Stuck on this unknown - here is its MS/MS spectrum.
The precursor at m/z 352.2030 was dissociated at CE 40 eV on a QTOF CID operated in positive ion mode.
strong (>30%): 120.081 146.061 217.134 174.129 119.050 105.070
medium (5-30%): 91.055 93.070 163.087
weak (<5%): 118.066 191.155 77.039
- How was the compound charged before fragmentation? [M+H]+
- Peak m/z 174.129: C12H16N+
- Empirical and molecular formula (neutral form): C21H25N3O2
- SMILES: C1Oc2ccccc2C1NC(=O)NCc1ccccc1CN1CCCC1
- Identify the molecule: 3-(2,3-dihydro-1-benzofuran-3-yl)-1-({2-[(pyrrolidin-1-yl)methyl]phenyl}methyl)urea
